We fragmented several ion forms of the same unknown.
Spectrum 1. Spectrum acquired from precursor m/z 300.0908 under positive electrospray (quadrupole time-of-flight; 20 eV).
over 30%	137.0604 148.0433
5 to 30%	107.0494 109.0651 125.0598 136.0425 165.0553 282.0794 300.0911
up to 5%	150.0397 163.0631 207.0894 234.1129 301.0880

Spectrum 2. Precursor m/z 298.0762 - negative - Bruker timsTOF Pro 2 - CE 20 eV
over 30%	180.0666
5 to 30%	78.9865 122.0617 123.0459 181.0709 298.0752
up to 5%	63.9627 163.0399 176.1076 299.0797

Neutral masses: 299.0835 from 300.0908 as [M+H]+, 299.0835 from 298.0762 as [M-H]-.
Composition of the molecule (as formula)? C13H17NO5S. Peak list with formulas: from the [M+H]+ precursor, 282.0794 C13H16NO4S+; 165.0553 C9H9O3+; 148.0433 C5H10NO2S+; 137.0604 C8H9O2+; 125.0598 C7H9O2+. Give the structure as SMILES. COc1cccc(OCC(=O)NC2CCS(=O)(=O)C2)c1. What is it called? N-(1,1-dioxo-1lambda6-thiolan-3-yl)-2-(3-methoxyphenoxy)acetamide.
